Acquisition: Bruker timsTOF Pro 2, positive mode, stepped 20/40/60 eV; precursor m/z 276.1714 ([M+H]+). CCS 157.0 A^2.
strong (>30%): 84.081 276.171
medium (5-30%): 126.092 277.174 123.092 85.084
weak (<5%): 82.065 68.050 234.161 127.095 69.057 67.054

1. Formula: C15H21N3O2
2. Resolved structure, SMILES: c1cc(C)cnc1N(C)C(=O)C1(C)CCN(C(C)=O)C1
